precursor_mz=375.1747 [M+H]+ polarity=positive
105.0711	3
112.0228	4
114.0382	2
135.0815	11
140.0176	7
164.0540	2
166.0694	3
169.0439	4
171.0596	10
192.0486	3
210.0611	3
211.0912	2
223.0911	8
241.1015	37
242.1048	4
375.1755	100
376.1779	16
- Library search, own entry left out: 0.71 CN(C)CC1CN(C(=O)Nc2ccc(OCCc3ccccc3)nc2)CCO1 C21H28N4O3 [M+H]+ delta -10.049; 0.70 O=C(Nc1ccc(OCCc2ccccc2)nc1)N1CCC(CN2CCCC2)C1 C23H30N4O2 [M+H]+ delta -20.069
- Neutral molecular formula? C20H26N2O3S
- Determine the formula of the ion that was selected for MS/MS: C20H27N2O3S+
- m/z 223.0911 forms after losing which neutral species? C9H12O2
- Write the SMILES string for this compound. COc1ccc(C(C)N(C)C(=O)c2sc(C3CCCOC3)nc2C)cc1
- Which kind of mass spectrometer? Bruker timsTOF Pro 2
- Which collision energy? stepped 20/40/60 eV
- Collision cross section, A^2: 192.5
